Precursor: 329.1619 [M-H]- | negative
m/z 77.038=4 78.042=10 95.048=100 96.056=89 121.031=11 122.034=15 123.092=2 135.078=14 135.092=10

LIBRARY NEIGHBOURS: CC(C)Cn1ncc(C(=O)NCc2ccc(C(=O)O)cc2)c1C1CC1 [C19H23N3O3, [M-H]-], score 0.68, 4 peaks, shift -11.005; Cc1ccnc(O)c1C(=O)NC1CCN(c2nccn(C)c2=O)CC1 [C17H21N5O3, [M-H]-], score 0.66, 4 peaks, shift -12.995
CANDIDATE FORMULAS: C17H22N4O3 (0.0 ppm), C10H28ClN6O2P (-2.5 ppm), C11H27ClN4O5 (+6.6 ppm); 40 CHNOPSFCl formulas within 10 ppm
FORMULA: C17H22N4O3
FRAGMENTS: 135.092 C8H11N2-; 122.034 C5H4N3O-; 121.031 C7H5O2-; 96.056 C4H6N3-; 95.048 C6H7O-; 77.038 C6H5-
GROUPS: carboxylic acid; urea; benzene ring; pyrazole
SMILES: Cc1c(NC(=O)NCc2cccc(C(=O)O)c2)cnn1CC(C)C
INSTRUMENT: Bruker timsTOF Pro 2
COLLISION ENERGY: 60 eV
CCS: 194.8
